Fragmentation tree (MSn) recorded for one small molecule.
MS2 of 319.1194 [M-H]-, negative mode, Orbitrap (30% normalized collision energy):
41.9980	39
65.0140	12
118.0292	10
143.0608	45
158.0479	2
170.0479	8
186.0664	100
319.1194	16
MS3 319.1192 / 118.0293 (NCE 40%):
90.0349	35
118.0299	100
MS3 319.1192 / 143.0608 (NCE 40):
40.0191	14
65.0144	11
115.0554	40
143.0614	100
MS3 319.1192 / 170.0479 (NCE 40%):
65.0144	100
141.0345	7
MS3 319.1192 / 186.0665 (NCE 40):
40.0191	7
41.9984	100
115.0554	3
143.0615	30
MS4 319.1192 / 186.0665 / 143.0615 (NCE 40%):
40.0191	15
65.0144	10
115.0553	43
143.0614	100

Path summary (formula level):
C18H15N4O2-, minus C11H11N3O gives C7H4NO-
C18H15N4O2-, minus C9H8N2O2 gives C9H7N2-
C18H15N4O2-, minus C8H9N2O gives C10H6N2O-
C18H15N4O2-, minus C8H7NO gives C10H8N3O-, minus CHNO gives C9H7N2-
{"formula": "C18H16N4O2", "smiles": "COc1ccc(C=NNC(=O)c2cc(-c3ccccc3)n[nH]2)cc1"}
